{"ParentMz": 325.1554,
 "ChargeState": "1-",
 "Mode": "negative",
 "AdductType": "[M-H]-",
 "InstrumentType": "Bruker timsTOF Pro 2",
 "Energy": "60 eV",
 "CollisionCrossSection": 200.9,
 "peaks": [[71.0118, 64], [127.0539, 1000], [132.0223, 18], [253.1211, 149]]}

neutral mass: 326.1630
formula: C19H22N2O3
precursor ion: C19H21N2O3-
fragments: 127.0539 C10H7-
name: 3-[3-(naphthalene-2-amido)piperidin-1-yl]propanoic acid
smiles: O=C(O)CCN1CCCC(NC(=O)c2ccc3ccccc3c2)C1
